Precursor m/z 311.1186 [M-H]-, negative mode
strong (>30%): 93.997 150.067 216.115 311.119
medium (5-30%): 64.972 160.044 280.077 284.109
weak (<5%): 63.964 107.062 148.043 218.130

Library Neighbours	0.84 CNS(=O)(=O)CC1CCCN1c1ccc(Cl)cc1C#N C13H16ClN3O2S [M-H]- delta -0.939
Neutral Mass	312.1256
Formula	C13H20N4O3S
Fragments	284.109 C12H18N3O3S-, 280.077 C12H14N3O3S-, 216.115 C12H14N3O-, 160.044 C6H10NO2S-, 150.067 C7H8N3O-, 93.997 CH4NO2S-, 64.972 HO2S-, 63.964 O2S-
Groups	amide; sulfonamide; piperidine; pyrazole
Smiles	CNS(=O)(=O)C1CCCN(C(=O)c2n[nH]c3c2CCC3)C1
Instrument	Bruker timsTOF Pro 2
Collision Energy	stepped 20/40/60 eV
Ccs	170.5
